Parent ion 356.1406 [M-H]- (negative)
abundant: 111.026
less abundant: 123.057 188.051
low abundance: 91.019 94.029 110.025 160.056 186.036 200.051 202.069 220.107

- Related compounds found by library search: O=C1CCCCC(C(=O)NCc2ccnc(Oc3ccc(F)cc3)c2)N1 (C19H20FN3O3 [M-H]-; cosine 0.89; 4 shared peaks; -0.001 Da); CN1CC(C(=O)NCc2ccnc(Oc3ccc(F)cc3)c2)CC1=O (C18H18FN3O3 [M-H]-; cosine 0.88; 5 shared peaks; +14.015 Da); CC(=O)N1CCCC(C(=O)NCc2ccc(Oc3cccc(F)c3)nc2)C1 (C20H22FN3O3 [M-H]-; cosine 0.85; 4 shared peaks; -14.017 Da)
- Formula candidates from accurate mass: C15H29Cl2NO4 (+1.4 ppm), C19H20FN3O3 (-2.8 ppm), C13H26Cl2FN5O (-5.5 ppm), C15H24N3O5P (+7.1 ppm), C11H19N9O5 (-8.5 ppm); 68 CHNOPSFCl formulas within 10 ppm
- Based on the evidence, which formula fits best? C19H20FN3O3
- Precursor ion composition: C19H19FN3O3-
- What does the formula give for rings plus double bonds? 11
- Detected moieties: amide; benzene ring; pyridine; pyrrolidine; aryl fluoride
- Tentative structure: CC(=O)N1CCCC1C(=O)NCc1ccnc(Oc2ccc(F)cc2)c1
- MS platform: Bruker timsTOF Pro 2
- Collision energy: 60 eV
- Collision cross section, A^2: 189.4
